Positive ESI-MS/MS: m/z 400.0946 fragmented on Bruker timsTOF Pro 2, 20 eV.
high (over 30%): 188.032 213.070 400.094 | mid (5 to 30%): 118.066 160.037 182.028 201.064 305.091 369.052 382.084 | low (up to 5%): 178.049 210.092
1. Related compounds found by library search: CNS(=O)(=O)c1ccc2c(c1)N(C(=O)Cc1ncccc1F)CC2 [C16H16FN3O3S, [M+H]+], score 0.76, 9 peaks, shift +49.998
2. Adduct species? [M+H]+
3. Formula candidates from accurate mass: C12H19F6N3OS2 (-0.1 ppm), C13H18N7O4PS (-1.3 ppm), C17H16F3N3O3S (+2.2 ppm); 189 CHNOPSFCl formulas within 10 ppm
4. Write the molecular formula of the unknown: C17H16F3N3O3S
5. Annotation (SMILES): CNS(=O)(=O)c1ccc2c(c1)N(C(=O)Cc1cccc(C(F)(F)F)n1)CC2
